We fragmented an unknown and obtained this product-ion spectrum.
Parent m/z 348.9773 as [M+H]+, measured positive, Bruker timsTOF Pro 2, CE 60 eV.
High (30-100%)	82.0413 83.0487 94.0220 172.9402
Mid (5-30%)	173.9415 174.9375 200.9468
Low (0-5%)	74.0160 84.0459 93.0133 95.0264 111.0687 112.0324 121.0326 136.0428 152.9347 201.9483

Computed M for [M+H]+: 348.9773 - 1.0073 = 347.9700
Elemental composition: C10H10BrFN4O2S, +2.4 ppm, RDBE 7.
Which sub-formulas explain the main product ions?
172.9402 C6H3BrF+, loss of C4H8N4O2S
94.0220 C6H3F+, loss of C4H8BrN4O2S
Substructures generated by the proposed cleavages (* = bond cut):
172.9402 *c1cc(F)ccc1Br
94.0220 *c1ccc(F)cc1*
Answer: 2-bromo-5-fluoro-N-methyl-N-[(4H-1,2,4-triazol-3-yl)methyl]benzene-1-sulfonamide; C10H10BrFN4O2S; CN(Cc1nnc[nH]1)S(=O)(=O)c1cc(F)ccc1Br
